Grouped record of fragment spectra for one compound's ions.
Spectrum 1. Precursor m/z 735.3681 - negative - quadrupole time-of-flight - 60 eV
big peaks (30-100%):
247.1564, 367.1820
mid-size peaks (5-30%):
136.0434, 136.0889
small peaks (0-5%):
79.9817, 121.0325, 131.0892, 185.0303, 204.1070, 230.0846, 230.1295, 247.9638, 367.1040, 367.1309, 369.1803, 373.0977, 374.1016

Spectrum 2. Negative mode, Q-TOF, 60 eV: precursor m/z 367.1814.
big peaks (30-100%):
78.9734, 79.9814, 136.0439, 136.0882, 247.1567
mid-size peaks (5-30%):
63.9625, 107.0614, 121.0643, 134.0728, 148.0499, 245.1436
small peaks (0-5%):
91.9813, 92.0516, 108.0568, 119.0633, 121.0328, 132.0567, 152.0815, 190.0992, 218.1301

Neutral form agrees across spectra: 368.1877 from 735.3681 as [2M-H]-, 368.1887 from 367.1814 as [M-H]-.
What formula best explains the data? C17H28N4O3S. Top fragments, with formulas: from the [M-H]- precursor, 247.1567 C13H19N4O-; 136.0882 C7H10N3-; 136.0439 C4H10NO2S-; 79.9814 H2NO2S-; 78.9734 HNO2S-. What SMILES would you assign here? CCCCS(=O)(=O)N1CCC(C(=O)Nc2c3c(nn2C)CCC3)CC1.
